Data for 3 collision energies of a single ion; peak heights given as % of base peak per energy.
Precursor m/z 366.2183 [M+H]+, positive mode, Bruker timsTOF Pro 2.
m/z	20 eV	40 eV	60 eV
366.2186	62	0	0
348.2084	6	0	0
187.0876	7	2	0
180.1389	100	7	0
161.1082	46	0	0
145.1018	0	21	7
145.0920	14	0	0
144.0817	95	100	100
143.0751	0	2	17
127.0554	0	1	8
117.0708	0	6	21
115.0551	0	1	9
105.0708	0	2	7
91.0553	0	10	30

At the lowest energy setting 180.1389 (C11H18NO+) is the base peak; at the highest, 144.0817 (C10H10N+) is.
Which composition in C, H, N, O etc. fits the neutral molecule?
C22H27N3O2
Structure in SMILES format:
CC(CO)(CNC(=O)NCCc1c[nH]c2ccccc12)Cc1ccccc1
